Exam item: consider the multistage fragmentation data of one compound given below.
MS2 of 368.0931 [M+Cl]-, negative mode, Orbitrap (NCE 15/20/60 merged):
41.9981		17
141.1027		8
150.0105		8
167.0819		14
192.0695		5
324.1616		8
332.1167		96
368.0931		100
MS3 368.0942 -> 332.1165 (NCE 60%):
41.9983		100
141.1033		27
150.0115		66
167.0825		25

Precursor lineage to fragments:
C17H20Cl2N3O2- -(ClH)-> C17H19ClN3O2-
Suggest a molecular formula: C17H20ClN3O2. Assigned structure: NC(=O)C1(NC(=O)Cn2ccc3ccc(Cl)cc32)CCCCC1.
